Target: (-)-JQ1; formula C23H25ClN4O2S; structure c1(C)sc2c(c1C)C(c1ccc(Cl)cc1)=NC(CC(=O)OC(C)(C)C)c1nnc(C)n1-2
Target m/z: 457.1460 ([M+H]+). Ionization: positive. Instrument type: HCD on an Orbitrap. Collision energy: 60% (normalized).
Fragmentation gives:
{"mz": [274.0457, 341.0627, 218.0750, 84.0555, 238.0563, 342.0704, 289.0569, 273.0254, 137.0153, 291.0360, 220.0907, 299.0412, 108.0555, 109.0508, 204.0594, 246.0698],
 "intensity": [100, 45, 32, 21, 20, 20, 18, 13, 11, 8, 8, 8, 8, 8, 7, 7],
 "annotation": ["C15H13ClNS+", "", "C11H12N3S+", "C3H6N3+", "", "", "", "", "", "", "C11H14N3S+", "", "C5H6N3+", "", "C10H10N3S+", "C12H12N3OS+"]}
